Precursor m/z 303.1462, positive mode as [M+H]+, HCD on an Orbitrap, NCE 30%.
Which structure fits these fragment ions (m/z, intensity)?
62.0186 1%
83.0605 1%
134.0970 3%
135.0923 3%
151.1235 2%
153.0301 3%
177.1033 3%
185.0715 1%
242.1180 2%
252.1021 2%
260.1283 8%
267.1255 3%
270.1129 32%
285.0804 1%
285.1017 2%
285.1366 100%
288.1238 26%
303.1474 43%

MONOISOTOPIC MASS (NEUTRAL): 302.1379
Report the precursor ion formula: C15H19N4O3+
Assign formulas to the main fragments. 288.1238 C14H16N4O3+; 285.1366 C15H17N4O2+; 270.1129 C14H14N4O2+; 267.1255 C15H15N4O+
Peak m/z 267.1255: C15H15N4O+
Precursor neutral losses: CH3 (a methyl radical) to 288.1238; H2O (water) to 285.1366; H4O2 (two waters) to 267.1255
Assigned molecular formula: C15H18N4O3
Q: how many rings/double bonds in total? 9
Predicted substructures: carboxylic acid, amide, aniline nitrogen, benzene ring, pyrazole
Structure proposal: Cc1c(NC(=O)c2c(C(=O)O)cnn2C)cccc1N(C)C
